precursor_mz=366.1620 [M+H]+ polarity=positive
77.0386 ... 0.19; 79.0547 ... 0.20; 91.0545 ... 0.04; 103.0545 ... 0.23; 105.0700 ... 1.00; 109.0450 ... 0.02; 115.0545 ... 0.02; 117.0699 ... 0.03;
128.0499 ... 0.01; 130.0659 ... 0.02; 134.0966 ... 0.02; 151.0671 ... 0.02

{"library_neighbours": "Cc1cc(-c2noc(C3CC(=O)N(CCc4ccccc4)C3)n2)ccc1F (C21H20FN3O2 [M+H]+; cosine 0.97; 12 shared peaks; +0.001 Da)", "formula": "C21H20FN3O2", "fragments": "117.0699 C9H9+, 105.0700 C8H9+, 103.0545 C8H7+, 91.0545 C7H7+, 79.0547 C6H7+, 77.0386 C6H5+", "diagnostic_ions": "109.0450 = fluorobenzyl, 91.0545 = benzyl/tropylium, 77.0386 = phenyl", "groups": "lactam; benzene ring; aryl fluoride", "smiles": "Cc1ccc(-c2noc(C3CC(=O)N(CCc4ccccc4)C3)n2)cc1F", "name": "4-[3-(3-fluoro-4-methylphenyl)-1,2,4-oxadiazol-5-yl]-1-(2-phenylethyl)pyrrolidin-2-one", "instrument": "Bruker timsTOF Pro 2", "collision_energy": "60 eV", "ccs": "187.3"}
